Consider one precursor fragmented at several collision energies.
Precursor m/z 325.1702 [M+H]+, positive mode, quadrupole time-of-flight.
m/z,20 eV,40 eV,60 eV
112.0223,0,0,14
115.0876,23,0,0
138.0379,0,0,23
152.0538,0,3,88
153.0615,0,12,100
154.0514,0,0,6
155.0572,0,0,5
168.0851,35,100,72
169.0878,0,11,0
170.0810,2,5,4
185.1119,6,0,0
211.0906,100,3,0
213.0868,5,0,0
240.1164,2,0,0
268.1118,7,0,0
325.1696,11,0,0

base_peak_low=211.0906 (C10H15N2OS+); base_peak_high=153.0615 (C8H11NS+)
1. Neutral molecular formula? C15H24N4O2S
2. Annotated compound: 2-({[1-(4-tert-butyl-1,3-thiazol-2-yl)ethyl]carbamoyl}amino)-N-cyclopropylacetamide
3. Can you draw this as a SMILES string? CC(NC(=O)NCC(=O)NC1CC1)c1nc(C(C)(C)C)cs1
